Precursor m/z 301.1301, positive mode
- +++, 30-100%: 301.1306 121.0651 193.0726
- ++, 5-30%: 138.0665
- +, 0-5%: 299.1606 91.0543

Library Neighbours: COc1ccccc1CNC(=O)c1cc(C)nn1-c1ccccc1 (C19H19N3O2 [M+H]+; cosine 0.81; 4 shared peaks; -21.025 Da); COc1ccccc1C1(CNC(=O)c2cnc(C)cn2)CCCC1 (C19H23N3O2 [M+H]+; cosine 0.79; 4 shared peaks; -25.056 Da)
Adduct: [M+H]+
Formula: C15H16N4O3
Smiles: COc1cccc(Cn2c(=O)c3c(ncn3C)n(C)c2=O)c1
Name: 1-[(3-methoxyphenyl)methyl]-3,7-dimethyl-2,3,6,7-tetrahydro-1H-purine-2,6-dione
Instrument: Bruker timsTOF Pro 2
Collision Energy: 20 eV
Ccs: 174.1
